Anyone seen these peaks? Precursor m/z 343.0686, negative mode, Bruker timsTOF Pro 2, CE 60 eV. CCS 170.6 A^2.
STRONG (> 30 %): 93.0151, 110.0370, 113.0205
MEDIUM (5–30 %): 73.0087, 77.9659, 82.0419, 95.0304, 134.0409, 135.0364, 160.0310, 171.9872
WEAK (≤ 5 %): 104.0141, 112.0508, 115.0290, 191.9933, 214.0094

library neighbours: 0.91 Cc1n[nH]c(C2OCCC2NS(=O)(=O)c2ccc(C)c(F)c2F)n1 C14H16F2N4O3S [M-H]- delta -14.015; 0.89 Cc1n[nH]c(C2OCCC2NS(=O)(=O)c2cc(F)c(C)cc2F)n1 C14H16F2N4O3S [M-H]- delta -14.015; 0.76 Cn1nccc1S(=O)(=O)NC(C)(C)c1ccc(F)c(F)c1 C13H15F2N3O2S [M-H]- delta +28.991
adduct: [M-H]-
candidate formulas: C13H14F2N4O3S (+1.2 ppm), C10H12F4N4O5 (+4.3 ppm), C13H9FN8O3 (-6.6 ppm), C14H13N6O3P (-8.1 ppm); 112 CHNOPSFCl formulas within 10 ppm
formula: C13H14F2N4O3S
fragments: 113.0205 C6H3F2-, 93.0151 C6H2F-, 77.9659 NO2S-
rdbe: 8
smiles: c1c(F)ccc(S(=O)(=O)NC2CCOC2c2nc(C)n[nH]2)c1F
